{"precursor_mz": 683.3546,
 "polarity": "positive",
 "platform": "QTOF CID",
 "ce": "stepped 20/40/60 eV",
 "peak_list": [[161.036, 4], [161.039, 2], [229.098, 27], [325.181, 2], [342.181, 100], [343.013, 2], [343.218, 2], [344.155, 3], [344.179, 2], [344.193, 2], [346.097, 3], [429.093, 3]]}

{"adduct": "[2M+H]+", "formula": "C19H23N3O3", "smiles": "O=C(c1ccc2c(c1)[nH]c(=O)n2C1CCCC1)N1CC(O)(C2CC2)C1"}
